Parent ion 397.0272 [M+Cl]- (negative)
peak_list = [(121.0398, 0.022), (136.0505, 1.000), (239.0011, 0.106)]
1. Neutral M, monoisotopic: 362.0582
2. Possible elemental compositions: C16H12ClFN4O3 (-1.1 ppm), C10H13F3N2O9 (+1.3 ppm), C12H10F4N6OS (+1.4 ppm), C10H13ClFN8O2P (+1.8 ppm), C15H4F2N10 (-2.9 ppm); 78 CHNOPSFCl formulas within 5 ppm
3. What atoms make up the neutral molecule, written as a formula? C16H12ClFN4O3
4. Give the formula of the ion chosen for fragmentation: C16H12Cl2FN4O3-
5. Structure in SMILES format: C1(=O)C(NNC(=O)c2ccncc2)CC(=O)N1c1ccc(F)c(Cl)c1
6. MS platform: Orbitrap ID-X
7. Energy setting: NCE 20%
